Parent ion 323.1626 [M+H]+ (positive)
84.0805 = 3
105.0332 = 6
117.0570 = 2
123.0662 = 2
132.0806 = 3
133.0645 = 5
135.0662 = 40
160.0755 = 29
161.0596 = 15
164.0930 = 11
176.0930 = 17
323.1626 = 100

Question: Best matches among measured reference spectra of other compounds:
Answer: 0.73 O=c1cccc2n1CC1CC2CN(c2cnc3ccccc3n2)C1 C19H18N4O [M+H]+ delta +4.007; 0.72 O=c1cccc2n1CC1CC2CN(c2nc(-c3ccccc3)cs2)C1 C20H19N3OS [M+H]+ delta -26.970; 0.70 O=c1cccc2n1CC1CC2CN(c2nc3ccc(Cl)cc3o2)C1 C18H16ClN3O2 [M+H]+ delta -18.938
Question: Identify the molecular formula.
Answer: C17H18N6O
Question: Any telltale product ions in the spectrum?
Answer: 84.0805 = tetrahydropyridinium (piperidine type)
Question: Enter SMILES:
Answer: Cc1nnc2c(N3CC4CC(C3)c3cccc(=O)n3C4)nccn12
Question: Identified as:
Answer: 11-{3-methyl-[1,2,4]triazolo[4,3-a]pyrazin-8-yl}-7,11-diazatricyclo[7.3.1.0^{2,7}]trideca-2,4-dien-6-one
Question: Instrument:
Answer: Orbitrap ID-X
Question: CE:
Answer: NCE 20/45/60 merged
